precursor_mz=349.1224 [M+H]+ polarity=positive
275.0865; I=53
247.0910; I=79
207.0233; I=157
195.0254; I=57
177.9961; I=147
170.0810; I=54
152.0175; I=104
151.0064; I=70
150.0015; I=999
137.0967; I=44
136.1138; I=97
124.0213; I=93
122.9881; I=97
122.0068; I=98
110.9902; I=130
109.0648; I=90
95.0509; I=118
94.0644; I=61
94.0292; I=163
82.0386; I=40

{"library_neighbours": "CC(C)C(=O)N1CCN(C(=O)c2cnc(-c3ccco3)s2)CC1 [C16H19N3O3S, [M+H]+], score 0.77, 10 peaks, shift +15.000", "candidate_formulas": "C25H16O2 (+0.3 ppm), C17H20N2O4S (+2.1 ppm), C9H19ClF2N6O4 (+7.7 ppm), C16H19F3O5 (-9.6 ppm); 93 CHNOPSFCl formulas within 10 ppm", "formula": "C17H20N2O4S", "precursor_ion": "C17H21N2O4S+", "fragments": "177.9961 C8H4NO2S+; 152.0175 C7H6NOS+; 150.0015 C7H4NOS+; 124.0213 C6H6NS+; 122.0068 C6H4NS+", "smiles": "C1CC2(CCN1C(=O)c1cnc(-c3ccco3)s1)CC(O)CCO2", "instrument": "Bruker timsTOF Pro 2", "collision_energy": "60 eV", "ccs": "185.0"}
